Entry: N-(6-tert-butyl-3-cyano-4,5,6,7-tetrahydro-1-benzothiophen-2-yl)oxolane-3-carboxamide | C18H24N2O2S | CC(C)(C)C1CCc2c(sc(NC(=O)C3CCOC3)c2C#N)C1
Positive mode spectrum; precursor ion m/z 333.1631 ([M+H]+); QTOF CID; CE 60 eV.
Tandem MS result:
91.055 30
99.044 14
136.022 14
137.017 33
145.077 19
150.026 16
151.033 100
157.076 18
160.022 18
161.017 23
162.038 20
163.033 51
168.069 24
177.050 62
189.048 16
201.049 50
227.064 31
235.127 59
245.113 25
285.142 23
CCS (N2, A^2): 192.1
